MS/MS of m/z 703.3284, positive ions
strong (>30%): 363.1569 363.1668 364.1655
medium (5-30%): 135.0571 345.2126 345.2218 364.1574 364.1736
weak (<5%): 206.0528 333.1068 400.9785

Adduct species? [2M+Na]+. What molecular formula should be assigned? C19H21FN4O. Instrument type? Bruker timsTOF Pro 2. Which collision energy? 60 eV. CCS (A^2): 239.7.
